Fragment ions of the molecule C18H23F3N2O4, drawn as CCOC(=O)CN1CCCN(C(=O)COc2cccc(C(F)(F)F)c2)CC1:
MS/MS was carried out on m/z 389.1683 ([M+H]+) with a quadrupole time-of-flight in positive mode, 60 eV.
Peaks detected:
|| ProductMz || norm. int. ||
|| 145.0264 || 100 ||
|| 175.0368 || 56 ||
|| 127.0359 || 38 ||
|| 99.0686 || 35 ||
|| 83.0735 || 23 ||
|| 68.0503 || 20 ||
|| 147.0416 || 18 ||
|| 124.0760 || 17 ||
|| 70.0657 || 16 ||
|| 173.0327 || 15 ||
|| 111.0683 || 11 ||
|| 97.0528 || 9 ||
|| 96.0815 || 8 ||
|| 85.0529 || 8 ||
|| 112.0762 || 7 ||
|| 82.0657 || 7 ||
|| 113.0845 || 6 ||
|| 272.0903 || 6 ||
|| 83.0377 || 5 ||
|| 113.1082 || 5 ||
